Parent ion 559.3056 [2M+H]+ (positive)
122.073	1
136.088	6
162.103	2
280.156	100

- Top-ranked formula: C16H17N5
- PRECURSOR_FORMULA: C32H35N10+
- Substance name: 4-[4-(pyridazin-3-yl)-1,4-diazepan-1-yl]benzonitrile
- Write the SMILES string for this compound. N#Cc1ccc(N2CCCN(c3cccnn3)CC2)cc1
- Which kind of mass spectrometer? Bruker timsTOF Pro 2
- Collision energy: 40 eV
- Collision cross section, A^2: 219.9
